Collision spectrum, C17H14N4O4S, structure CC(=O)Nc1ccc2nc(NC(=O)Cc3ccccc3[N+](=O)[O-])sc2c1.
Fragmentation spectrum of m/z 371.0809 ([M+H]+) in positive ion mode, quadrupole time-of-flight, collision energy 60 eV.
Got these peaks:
| ProductMz | Intensity |
| ----- | ----- |
| 78.0468 | 60 |
| 80.0502 | 7 |
| 124.0222 | 14 |
| 133.0639 | 38 |
| 136.0398 | 17 |
| 138.0249 | 9 |
| 139.0330 | 12 |
| 149.0177 | 8 |
| 165.0360 | 39 |
| 166.0438 | 100 |
| 167.0326 | 37 |
| 208.0547 | 47 |
